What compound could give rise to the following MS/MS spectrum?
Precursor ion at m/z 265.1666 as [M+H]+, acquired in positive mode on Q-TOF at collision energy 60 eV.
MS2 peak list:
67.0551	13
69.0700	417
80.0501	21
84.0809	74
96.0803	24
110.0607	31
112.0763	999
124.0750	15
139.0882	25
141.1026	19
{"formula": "C13H20N4O2", "name": "3-(2-{3-hydroxy-1-methyl-1H,4H,5H,6H,7H-pyrazolo[3,4-c]pyridin-6-yl}ethyl)pyrrolidin-2-one", "smiles": "Cn1nc(O)c2c1CN(CCC1CCNC1=O)CC2"}
